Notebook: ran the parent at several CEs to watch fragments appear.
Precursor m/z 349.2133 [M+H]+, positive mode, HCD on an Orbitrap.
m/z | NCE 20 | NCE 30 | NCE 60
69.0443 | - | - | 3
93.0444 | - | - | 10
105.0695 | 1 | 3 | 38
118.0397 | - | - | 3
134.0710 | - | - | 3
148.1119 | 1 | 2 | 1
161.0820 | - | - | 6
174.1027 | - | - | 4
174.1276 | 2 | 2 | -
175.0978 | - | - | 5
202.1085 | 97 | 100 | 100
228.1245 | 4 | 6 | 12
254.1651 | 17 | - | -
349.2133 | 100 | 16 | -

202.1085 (C10H12N5+) becomes the base peak at high energy, while 349.2133 (C20H25N6+) holds that role at low energy.
Question: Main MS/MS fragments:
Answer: 228.1245 C12H14N5+, 202.1085 C10H12N5+, 105.0695 C8H9+, 93.0444 C5H5N2+
Question: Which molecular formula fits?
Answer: C20H24N6
Question: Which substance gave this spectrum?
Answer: 2-methyl-4-[4-(2-phenylethyl)piperazin-1-yl]-6-(1H-pyrazol-1-yl)pyrimidine
Question: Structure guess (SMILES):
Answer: Cc1nc(N2CCN(CCc3ccccc3)CC2)cc(-n2cccn2)n1
